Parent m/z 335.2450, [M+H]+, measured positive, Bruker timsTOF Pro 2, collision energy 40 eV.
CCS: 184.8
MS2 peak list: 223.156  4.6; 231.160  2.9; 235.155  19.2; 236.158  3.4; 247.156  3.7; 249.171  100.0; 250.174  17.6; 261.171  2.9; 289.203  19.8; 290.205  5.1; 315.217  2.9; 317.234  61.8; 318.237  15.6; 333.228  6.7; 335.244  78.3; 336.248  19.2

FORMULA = C18H30N4O2
SMILES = CC(O)C1CCCN(c2cc(N3CCCC(C(C)O)C3)ncn2)C1
NAME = 1-(1-{6-[3-(1-hydroxyethyl)piperidin-1-yl]pyrimidin-4-yl}piperidin-3-yl)ethan-1-ol
